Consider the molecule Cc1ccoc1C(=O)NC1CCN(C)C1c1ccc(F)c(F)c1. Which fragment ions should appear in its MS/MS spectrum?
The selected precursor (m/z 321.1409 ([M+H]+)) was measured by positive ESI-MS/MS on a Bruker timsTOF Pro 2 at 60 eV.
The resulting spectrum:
Dominant [30-100%]: 133.046 127.036 [C7H5F2+] 109.029 [C6H5O2+]
Intermediate [5-30%]: 196.094 [C11H12F2N+] 194.078 [C11H10F2N+] 179.055 [C10H7F2N+] 153.051 [C9H7F2+] 151.036 [C9H5F2+]
Collision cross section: 175.5
